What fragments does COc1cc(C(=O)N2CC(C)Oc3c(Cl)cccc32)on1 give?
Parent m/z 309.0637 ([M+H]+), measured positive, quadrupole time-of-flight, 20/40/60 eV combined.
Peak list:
309.0640|77 = C14H14ClN2O4+
183.0449|11
182.0374|6 = C9H9ClNO+
156.0659|19
154.0058|38 = C7H5ClNO+
126.0189|100 = C5H4NO3+
99.0000|5 = C5H4Cl+
83.0007|6
CCS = 167.2
